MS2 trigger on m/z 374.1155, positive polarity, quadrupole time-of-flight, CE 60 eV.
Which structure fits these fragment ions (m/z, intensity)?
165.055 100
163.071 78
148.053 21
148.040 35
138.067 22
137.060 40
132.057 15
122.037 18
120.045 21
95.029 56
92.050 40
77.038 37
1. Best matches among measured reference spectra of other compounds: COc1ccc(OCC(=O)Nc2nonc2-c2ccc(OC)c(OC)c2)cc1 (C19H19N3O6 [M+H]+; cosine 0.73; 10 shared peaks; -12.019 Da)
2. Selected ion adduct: [M+H]+
3. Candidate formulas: C11H16FN9O3S (+0.4 ppm), C18H16FN3O5 (+2.2 ppm), C15H16N7O3P (+8.0 ppm); 117 CHNOPSFCl formulas within 10 ppm
4. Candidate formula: C18H16FN3O5
5. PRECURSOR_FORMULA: C18H17FN3O5+
6. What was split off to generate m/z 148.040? C10H11FN2O3
7. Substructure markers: 77.038 = phenyl
8. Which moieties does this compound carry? amide, methoxy, benzene ring, aryl fluoride
9. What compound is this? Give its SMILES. c1cc(-c2nonc2NC(=O)COc2ccc(F)cc2)cc(OC)c1OC
